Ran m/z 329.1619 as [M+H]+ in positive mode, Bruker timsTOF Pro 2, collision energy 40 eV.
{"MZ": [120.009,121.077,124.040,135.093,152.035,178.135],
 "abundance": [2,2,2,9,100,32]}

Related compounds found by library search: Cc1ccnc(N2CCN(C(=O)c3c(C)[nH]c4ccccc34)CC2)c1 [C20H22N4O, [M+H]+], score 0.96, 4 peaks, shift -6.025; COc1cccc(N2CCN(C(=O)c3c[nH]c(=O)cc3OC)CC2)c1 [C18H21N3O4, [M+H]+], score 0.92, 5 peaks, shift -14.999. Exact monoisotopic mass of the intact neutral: 328.1535. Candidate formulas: C10H20N10OS (+1.2 ppm), C17H20N4O3 (+3.3 ppm), C15H17FN8 (-4.3 ppm), C14H24ClF3N2O (+5.2 ppm), C22H20N2O (-9.0 ppm); 43 CHNOPSFCl formulas within 10 ppm. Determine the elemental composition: C17H20N4O3. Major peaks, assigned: 178.135 C10H16N3+; 152.035 C7H6NO3+; 135.093 C8H11N2+. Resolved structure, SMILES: C1CN(c2cnccc2C)CCN1C(=O)c1c[nH]c(=O)cc1OC.
